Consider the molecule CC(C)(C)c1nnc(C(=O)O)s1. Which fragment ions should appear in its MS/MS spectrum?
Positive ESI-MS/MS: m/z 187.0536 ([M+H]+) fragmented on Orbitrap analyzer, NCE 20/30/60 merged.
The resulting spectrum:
57.0697(28)
59.9900(6)
62.0183(5)
62.9896(7)
78.0131(6)
79.0210(6)
84.9852(7)
130.9908(12)
141.0479(31)
187.0535(100)
